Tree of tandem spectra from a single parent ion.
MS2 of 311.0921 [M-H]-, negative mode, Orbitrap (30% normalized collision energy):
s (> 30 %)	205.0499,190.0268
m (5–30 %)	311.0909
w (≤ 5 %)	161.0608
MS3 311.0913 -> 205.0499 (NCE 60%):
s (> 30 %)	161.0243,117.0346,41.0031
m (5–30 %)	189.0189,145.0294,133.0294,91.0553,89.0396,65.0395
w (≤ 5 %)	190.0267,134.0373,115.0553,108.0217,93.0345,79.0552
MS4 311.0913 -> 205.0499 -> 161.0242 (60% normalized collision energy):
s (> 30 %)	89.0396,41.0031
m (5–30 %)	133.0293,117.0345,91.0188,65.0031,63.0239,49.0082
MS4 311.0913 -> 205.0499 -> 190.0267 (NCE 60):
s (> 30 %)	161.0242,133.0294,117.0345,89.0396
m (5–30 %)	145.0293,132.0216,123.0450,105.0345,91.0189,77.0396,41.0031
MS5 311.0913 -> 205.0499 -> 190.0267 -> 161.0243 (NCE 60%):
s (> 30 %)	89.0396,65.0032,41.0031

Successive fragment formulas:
C18H15O5- -(C7H6O)-> C11H9O4- -(C2H4O)-> C9H5O3-
C18H15O5- -(C7H6O)-> C11H9O4- -(CH3)-> C10H6O4- -(CHO)-> C9H5O3-
formula: C18H16O5
class: Methoxyphenols
name: Puerol B
smiles: O(C)c1ccc(C2=CC(=O)OC2Cc2ccc(O)cc2)c(O)c1
